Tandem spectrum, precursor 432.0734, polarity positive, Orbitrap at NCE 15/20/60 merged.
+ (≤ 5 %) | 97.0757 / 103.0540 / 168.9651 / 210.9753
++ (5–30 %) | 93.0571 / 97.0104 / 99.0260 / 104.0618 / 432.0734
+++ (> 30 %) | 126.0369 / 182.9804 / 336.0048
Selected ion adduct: [M+H]+
Identify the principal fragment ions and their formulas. 336.0048 C15H15BrNOS+; 182.9804 C8H8Br+; 168.9651 C7H6Br+; 126.0369 C6H8NS+; 104.0618 C8H8+; 99.0260 C5H7S+; 97.0104 C5H5S+; 93.0571 C6H7N+
Anyone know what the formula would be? C20H22BrN3OS
Predicted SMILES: Cc1cc(C)n(C(CNC(=O)CCc2ccccc2Br)c2cccs2)n1
